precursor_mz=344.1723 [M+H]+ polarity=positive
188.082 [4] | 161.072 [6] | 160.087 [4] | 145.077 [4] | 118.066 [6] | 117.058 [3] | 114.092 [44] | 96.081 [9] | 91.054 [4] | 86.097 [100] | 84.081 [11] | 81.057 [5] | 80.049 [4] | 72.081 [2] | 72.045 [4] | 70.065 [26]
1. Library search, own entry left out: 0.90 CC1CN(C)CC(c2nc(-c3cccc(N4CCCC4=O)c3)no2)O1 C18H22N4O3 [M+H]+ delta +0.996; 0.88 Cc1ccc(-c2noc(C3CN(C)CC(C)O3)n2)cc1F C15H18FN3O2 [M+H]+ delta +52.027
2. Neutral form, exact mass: 343.1644
3. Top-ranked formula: C17H21N5O3
4. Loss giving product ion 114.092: C11H10N4O2
5. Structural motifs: tertiary amine, urea, benzene ring, morpholine
6. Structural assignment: CC1CN(C)CC(c2nc(-c3cccc(N4CCNC4=O)c3)no2)O1
7. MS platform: Bruker timsTOF Pro 2
8. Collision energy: 60 eV
9. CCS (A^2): 177.9
